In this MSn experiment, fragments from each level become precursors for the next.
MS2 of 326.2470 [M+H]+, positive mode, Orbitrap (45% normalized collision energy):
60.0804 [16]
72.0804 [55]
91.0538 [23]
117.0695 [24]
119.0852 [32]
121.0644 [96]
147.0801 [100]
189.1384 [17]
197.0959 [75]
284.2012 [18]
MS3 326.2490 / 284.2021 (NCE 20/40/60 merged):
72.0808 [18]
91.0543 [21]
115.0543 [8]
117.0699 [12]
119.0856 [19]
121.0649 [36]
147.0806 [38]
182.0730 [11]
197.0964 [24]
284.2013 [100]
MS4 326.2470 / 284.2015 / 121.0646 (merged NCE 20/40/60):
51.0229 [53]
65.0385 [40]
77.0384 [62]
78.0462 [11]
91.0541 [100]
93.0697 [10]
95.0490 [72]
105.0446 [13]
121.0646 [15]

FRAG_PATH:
C22H32NO+, minus C3H6 gives C19H26NO+, minus C11H17N gives C8H9O+
Which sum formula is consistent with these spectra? C22H31NO. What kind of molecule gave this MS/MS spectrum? Benzene and substituted derivatives / Diphenylmethanes. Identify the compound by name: tolterodine. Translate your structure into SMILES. Cc1ccc(O)c(C(CCN(C(C)C)C(C)C)c2ccccc2)c1.
